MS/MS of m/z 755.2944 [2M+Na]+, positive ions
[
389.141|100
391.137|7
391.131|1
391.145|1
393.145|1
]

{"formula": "C20H22N4OS", "fragments": "389.141 C20H22N4NaOS+", "instrument": "Bruker timsTOF Pro 2", "collision_energy": "20 eV", "ccs": "279.5"}
